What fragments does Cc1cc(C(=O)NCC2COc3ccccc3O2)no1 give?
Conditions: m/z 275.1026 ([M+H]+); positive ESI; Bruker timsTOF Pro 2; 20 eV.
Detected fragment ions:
++, 5-30%	103.0545 [C8H7+] 110.0242 [C5H4NO2+] 119.0493 [C8H7O+] 121.0651 [C8H9O+] 123.0557 [C6H7N2O+] 127.0501 [C5H7N2O2+] 131.0493 [C9H7O+]
+++, >30%	121.0288 [C7H5O2+] 139.0508 [C6H7N2O2+] 149.0601 [C9H9O2+] 165.0666 [C8H9N2O2+] 275.1032 [C14H15N2O4+]
